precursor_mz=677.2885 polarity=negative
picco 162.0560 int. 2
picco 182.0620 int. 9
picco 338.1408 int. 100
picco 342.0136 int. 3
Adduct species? [2M-H]-. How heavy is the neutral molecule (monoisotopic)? 339.1482. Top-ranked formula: C17H22FNO5. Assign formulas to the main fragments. 338.1408 C17H21FNO5-; 182.0620 C9H9FNO2-. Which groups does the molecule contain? carboxylic acid, amide, benzene ring, aryl fluoride. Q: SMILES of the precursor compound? O=C(COc1cc(C)ccc1F)NCC(C(=O)O)C1CCOCC1. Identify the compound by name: 3-[2-(2-fluoro-5-methylphenoxy)acetamido]-2-(oxan-4-yl)propanoic acid. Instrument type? Bruker timsTOF Pro 2. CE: 40 eV. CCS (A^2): 251.1.
